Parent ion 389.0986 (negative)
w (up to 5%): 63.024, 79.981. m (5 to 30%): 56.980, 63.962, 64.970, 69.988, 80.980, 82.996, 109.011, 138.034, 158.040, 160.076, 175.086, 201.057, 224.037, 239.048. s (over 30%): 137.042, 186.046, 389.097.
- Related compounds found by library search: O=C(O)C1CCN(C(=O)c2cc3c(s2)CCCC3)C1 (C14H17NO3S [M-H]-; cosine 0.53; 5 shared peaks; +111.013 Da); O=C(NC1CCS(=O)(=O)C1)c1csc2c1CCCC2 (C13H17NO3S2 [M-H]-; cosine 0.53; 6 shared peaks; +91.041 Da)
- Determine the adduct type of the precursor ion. [M-H]-
- Computed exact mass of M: 390.1072
- Candidate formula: C19H22N2O3S2
- What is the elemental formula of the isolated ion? C19H21N2O3S2-
- Best-matching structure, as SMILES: O=C1CCCN1c1ccc(S(=O)(=O)NCc2csc3c2CCCC3)cc1
- Common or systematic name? 4-(2-oxopyrrolidin-1-yl)-N-(4,5,6,7-tetrahydro-1-benzothiophen-3-ylmethyl)benzenesulfonamide
- Which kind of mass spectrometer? Orbitrap ID-X, MSn scans merged into one pseudo-MS2
- Energy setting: NCE 20/40/45/60 merged
